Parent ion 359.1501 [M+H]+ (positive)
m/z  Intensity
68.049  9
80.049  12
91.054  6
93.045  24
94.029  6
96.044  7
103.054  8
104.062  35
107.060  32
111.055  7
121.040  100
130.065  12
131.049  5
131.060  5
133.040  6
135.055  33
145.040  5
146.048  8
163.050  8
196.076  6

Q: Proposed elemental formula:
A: C21H18N4O2
Q: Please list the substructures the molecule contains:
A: benzene ring, pyridine
Q: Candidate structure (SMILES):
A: Nc1ncccc1-c1cc(Cc2ccc(COc3ccccn3)cc2)no1
Q: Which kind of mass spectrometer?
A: Orbitrap ID-X
Q: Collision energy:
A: NCE 60
